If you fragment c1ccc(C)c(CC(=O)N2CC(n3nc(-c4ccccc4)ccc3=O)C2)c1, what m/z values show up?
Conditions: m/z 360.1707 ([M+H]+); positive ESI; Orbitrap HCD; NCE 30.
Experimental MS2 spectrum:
# below 5%
199.086 [C12H11N2O+]
# 5-30%
360.171 [C22H22N3O2+]	228.113 [C13H14N3O+]	188.107 [C12H14NO+]	173.071 [C10H9N2O+]	158.060 [C10H8NO+]	105.070 [C8H9+]	56.049 [C3H6N+]
# above 30% of base peak
229.097	211.086 [C13H11N2O+]
